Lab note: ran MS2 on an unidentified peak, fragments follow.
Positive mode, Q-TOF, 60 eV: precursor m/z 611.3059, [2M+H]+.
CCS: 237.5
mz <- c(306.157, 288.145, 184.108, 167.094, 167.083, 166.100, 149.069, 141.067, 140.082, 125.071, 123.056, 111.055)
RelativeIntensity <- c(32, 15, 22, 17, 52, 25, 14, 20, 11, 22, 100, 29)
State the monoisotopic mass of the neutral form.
305.1488
Which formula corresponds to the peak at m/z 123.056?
C6H7N2O+
Molecular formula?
C14H19N5O3
Q: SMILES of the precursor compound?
O1CC(NC(=O)c2cc(CC)n[nH]2)C(Oc2cnn(C)c2)C1
Exam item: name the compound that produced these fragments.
3-ethyl-N-[(3S,4S)-4-[(1-methyl-1H-pyrazol-4-yl)oxy]oxolan-3-yl]-1H-pyrazole-5-carboxamide
